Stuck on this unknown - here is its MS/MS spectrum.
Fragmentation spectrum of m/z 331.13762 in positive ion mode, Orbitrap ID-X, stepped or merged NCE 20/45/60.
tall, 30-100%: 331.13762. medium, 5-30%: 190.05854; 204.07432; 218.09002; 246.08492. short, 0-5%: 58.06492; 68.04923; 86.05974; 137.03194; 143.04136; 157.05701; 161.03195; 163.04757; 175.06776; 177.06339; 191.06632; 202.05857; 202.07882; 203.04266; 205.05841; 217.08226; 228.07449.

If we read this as [M+H]+, the neutral should be 331.13762 - 1.0073 = 330.1303 Da.
Note: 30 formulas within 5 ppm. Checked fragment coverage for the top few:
C14H17F3N4O2 -0.1 ppm, 99%
C9H23N4O7P -0.3 ppm, 92%
C12H14N10O2 +0.7 ppm, 88%
The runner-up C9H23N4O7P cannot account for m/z 202.07882, which C14H17F3N4O2 explains as C8H10F2N3O+.
The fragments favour C14H17F3N4O2 (-0.1 ppm; RDBE 7).
Given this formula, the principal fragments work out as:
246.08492 C10H11F3N3O+, loss of C4H7NO
218.09002 C9H11F3N3+, loss of C5H7NO2
204.07432 C8H9F3N3+, loss of C6H9NO2
202.05857 C8H7F3N3+, loss of C6H11NO2
190.05854 C7H7F3N3+, loss of C7H11NO2
163.04757 C6H6F3N2+, loss of C8H12N2O2
86.05974 C4H8NO+, loss of C10H10F3N3O
What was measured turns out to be Cc1nc(N2CCOC(C(=O)NC3CC3)C2)cc(C(F)(F)F)n1, i.e. C14H17F3N4O2.
